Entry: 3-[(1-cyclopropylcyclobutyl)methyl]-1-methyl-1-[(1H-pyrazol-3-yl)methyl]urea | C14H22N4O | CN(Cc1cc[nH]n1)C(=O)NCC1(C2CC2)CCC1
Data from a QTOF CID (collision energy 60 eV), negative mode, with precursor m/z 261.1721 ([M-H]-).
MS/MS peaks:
pic 67.0307 intensité 0.34 C3H3N2- | pic 79.0305 intensité 0.04 C4H3N2- | pic 80.0386 intensité 1.00 C4H4N2- | pic 81.0463 intensité 0.07 C4H5N2- | pic 92.0259 intensité 0.22 C4H2N3- | pic 108.0575 intensité 0.29 C5H6N3- | pic 110.0719 intensité 0.48 C5H8N3-
